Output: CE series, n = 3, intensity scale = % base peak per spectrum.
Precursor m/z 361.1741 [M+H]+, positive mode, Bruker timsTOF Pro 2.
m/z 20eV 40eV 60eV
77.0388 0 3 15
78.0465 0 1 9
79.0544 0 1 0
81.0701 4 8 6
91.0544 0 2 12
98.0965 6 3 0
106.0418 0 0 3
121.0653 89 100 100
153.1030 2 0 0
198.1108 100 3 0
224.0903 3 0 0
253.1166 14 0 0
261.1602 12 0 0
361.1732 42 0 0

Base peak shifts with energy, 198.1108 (C8H15F3NO+) first, then 121.0653 (C8H9O+) at the top of the ramp.
- Product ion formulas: 261.1602 C15H21N2O2+; 253.1166 C10H16F3N2O2+; 198.1108 C8H15F3NO+; 121.0653 C8H9O+; 91.0544 C7H7+; 77.0388 C6H5+
- Molecular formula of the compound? C17H23F3N2O3
- Structural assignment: COc1ccc(CNC(=O)NC2CCCC(OCC(F)(F)F)C2)cc1
- Compound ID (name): 3-[(4-methoxyphenyl)methyl]-1-[3-(2,2,2-trifluoroethoxy)cyclohexyl]urea
